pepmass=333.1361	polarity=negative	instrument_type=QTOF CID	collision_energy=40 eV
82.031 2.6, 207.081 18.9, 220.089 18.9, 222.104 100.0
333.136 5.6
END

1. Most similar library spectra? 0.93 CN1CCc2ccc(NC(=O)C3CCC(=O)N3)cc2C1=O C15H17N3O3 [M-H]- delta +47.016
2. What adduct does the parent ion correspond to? [M-H]-
3. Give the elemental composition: C19H18N4O2
4. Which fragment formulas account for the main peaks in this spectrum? 222.104 C14H12N3-; 220.089 C14H10N3-
5. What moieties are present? amide; lactam; benzene ring; imidazole
6. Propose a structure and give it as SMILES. C1(=O)CCC(C(=O)Nc2cccc(-c3nc4ccccc4n3C)c2)N1
